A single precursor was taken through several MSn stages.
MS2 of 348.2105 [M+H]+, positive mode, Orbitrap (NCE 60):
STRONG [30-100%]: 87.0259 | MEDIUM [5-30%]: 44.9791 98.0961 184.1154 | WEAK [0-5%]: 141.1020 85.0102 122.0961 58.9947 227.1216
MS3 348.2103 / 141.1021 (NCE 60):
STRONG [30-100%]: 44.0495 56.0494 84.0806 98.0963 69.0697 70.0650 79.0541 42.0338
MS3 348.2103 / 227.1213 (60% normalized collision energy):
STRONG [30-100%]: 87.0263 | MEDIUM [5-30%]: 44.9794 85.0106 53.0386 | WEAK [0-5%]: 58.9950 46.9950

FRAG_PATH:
C19H30N3OS+, minus C12H17NS gives C7H13N2O+
C19H30N3OS+, minus C8H11N gives C11H19N2OS+
FORMULA	C19H29N3OS
SMILES	Cc1ccc(NC(=O)NCC2CCN(C3CCSC3)CC2)cc1C
